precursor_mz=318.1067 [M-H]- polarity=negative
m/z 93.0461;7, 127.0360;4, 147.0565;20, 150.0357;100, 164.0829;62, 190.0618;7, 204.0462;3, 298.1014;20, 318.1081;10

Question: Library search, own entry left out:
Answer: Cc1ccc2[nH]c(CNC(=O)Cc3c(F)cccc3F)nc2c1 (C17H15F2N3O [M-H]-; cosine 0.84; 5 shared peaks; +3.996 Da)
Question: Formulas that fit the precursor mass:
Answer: C10H23ClFN3O3S (+2.2 ppm), C16H15F2N3O2 (+2.3 ppm), C9H20F3N5S2 (+8.6 ppm); 50 CHNOPSFCl formulas within 10 ppm
Question: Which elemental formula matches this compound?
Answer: C16H15F2N3O2
Question: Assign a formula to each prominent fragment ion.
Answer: 298.1014 C16H13FN3O2-; 164.0829 C8H10N3O-; 150.0357 C8H5FNO-; 147.0565 C8H7N2O-; 93.0461 C5H5N2-
Question: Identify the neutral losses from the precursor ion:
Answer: FH (hydrogen fluoride) to 298.1014
Question: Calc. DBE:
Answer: 10
Question: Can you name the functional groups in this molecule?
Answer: amide, benzene ring, pyridine, aryl fluoride
Question: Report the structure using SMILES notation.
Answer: O=C(Cc1c(F)cccc1F)NCCC(=O)Nc1ccncc1
Question: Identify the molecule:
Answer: 3-[2-(2,6-difluorophenyl)acetamido]-N-(pyridin-4-yl)propanamide
Question: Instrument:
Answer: Bruker timsTOF Pro 2
Question: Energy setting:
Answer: 20 eV
Question: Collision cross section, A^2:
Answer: 168.2
